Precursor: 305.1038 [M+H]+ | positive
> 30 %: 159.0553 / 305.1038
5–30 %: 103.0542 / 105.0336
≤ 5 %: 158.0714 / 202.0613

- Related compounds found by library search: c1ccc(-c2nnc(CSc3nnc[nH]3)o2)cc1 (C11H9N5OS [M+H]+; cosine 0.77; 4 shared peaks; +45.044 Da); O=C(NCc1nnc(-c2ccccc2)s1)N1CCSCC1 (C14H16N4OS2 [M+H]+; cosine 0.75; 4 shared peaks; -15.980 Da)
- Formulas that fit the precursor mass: C17H12N4O2 (+1.6 ppm), C14H13FN4O3 (-2.1 ppm), C10H22Cl2N2O4 (+2.8 ppm), C11H19F3O4S (+3.0 ppm); 28 CHNOPSFCl formulas within 5 ppm
- Write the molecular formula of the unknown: C17H12N4O2
- What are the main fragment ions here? 159.0553 C9H7N2O+
- Proposed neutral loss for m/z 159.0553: C8H6N2O
- What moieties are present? benzene ring, pyrimidine
- Deduced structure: O=c1c2ccccc2ncn1Cc1nnc(-c2ccccc2)o1
- Instrument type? Orbitrap ID-X
- Energy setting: NCE 20%
